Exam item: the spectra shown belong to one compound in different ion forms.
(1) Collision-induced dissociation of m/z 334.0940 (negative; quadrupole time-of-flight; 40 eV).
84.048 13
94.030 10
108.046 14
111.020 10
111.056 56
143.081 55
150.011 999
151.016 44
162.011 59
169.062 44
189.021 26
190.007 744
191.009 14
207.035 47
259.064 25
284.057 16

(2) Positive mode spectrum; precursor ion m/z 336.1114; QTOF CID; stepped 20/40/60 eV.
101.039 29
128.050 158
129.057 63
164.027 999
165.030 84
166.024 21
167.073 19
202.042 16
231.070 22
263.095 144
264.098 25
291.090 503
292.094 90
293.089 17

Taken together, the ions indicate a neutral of 335.1013 from 334.0940 as [M-H]-; 335.1041 from 336.1114 as [M+H]+.
1. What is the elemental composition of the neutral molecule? C16H18ClN3O3
2. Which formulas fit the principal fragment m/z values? from the [M-H]- precursor, 190.007 C10H5ClNO-, 162.011 C9H5ClN-, 150.011 C8H5ClN-, 143.081 C6H11N2O2-, 111.056 C5H7N2O-
3. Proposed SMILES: COC1CC(C(N)=O)N(C(=O)Cn2ccc3ccc(Cl)cc32)C1
